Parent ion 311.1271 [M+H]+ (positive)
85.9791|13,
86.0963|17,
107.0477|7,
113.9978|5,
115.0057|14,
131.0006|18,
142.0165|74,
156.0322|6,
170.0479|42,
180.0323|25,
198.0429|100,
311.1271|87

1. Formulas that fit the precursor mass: C14H19ClN4O2 (+0.5 ppm), C11H19F5O4 (-1.7 ppm), C20H19FS (+2.2 ppm); 23 CHNOPSFCl formulas within 5 ppm
2. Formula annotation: C14H19ClN4O2
3. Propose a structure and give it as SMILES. O=C(C1CN(c2ncc(Cl)cn2)CCO1)N1CCCCC1
4. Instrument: Orbitrap ID-X, MSn scans merged into one pseudo-MS2
5. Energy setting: NCE 20/40/45/60 merged
